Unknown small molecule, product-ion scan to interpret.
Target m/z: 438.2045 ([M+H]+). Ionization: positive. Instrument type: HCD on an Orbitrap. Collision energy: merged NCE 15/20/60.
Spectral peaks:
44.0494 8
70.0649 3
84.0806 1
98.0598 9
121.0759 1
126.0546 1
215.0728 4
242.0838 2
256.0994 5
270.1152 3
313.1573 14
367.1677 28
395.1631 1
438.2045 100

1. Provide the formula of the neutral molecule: C22H24FN7O2
2. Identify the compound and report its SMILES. CN1CC(C(=O)N2CCCN(c3ccc4nnc(-c5cccc(F)c5)n4n3)CC2)CC1=O
